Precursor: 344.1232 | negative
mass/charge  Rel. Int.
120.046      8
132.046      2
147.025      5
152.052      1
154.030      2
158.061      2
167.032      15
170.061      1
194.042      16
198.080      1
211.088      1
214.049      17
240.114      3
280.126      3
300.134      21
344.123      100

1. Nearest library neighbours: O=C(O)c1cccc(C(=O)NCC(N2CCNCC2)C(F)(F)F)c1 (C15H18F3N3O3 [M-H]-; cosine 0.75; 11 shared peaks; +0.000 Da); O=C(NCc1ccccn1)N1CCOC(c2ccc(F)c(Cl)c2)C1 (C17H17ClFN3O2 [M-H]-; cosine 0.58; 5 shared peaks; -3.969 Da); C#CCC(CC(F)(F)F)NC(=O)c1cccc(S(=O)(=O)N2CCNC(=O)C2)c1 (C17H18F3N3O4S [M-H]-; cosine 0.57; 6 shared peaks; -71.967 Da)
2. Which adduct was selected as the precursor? [M-H]-
3. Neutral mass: 345.1300
4. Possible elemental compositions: C15H18F3N3O3 (+1.3 ppm), C10H22ClF2N7S (-2.7 ppm), C11H25FN3O4PS (+5.0 ppm), C23H20ClN (+5.9 ppm), C10H19N9O3S (-7.8 ppm); 67 CHNOPSFCl formulas within 10 ppm
5. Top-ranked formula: C15H18F3N3O3
6. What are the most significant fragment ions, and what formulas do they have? 300.134 C14H17F3N3O-, 280.126 C14H16F2N3O-, 214.049 C10H7F3NO-, 194.042 C10H6F2NO-, 120.046 C7H6NO-
7. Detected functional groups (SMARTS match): carboxylic acid, amide, secondary amine, tertiary amine, benzene ring, piperazine, trifluoromethyl
8. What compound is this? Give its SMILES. O=C(O)c1ccc(C(=O)NCC(N2CCNCC2)C(F)(F)F)cc1
9. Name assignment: 4-{[3,3,3-trifluoro-2-(piperazin-1-yl)propyl]carbamoyl}benzoic acid
10. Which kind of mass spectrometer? Bruker timsTOF Pro 2
11. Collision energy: 20/40/60 eV combined
12. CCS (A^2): 186.6
